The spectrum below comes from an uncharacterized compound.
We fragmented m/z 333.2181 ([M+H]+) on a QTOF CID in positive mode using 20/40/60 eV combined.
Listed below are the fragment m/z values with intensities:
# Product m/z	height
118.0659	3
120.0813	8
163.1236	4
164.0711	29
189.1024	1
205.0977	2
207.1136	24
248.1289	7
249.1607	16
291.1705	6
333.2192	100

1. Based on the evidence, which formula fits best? C19H28N2O3
2. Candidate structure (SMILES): C1CN(c2ccc(C(=O)OC3CCOCC3)cc2)CCN1C(C)C
